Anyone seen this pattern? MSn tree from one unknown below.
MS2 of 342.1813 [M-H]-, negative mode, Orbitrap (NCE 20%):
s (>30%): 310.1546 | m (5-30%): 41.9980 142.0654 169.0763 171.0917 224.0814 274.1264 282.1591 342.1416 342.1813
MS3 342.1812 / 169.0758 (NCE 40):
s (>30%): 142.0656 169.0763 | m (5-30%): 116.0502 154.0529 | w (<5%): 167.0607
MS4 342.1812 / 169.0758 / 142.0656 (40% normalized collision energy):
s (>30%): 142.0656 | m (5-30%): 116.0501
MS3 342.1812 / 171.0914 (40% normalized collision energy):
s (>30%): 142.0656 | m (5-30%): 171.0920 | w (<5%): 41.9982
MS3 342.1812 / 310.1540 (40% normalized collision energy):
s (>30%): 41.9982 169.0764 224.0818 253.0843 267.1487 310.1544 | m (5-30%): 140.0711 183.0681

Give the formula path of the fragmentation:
C19H24N3O3-, minus C8H15NO3 gives C11H9N2-, minus CHN gives C10H8N-
C19H24N3O3-, minus C11H11N2 gives C8H13NO3-
C19H24N3O3-, minus CH4O gives C18H20N3O2-
- Neutral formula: C19H25N3O3
- State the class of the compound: Organic acids and derivatives / Carboxylic acids and derivatives
- What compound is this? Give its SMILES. COC(=O)C(CC(C)C)NC(=O)N1CCc2c([nH]c3ccccc23)C1
